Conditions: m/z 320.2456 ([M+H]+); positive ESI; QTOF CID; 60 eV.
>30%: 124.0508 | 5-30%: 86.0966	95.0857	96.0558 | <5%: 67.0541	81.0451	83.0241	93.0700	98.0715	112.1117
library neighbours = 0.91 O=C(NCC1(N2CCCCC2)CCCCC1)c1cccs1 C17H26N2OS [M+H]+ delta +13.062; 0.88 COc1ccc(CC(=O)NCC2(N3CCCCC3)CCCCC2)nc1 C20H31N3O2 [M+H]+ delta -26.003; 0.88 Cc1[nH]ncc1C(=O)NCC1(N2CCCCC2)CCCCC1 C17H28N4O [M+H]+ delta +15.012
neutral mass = 319.2372
formula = C17H29N5O
groups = tertiary amine, urea, piperidine, pyrazole
smiles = Cn1ccc(NC(=O)NCC2(N3CCCCC3)CCCCC2)n1
